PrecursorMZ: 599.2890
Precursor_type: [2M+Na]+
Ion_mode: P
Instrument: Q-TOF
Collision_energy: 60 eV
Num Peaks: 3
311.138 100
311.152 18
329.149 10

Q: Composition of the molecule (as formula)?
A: C13H24N2O3S
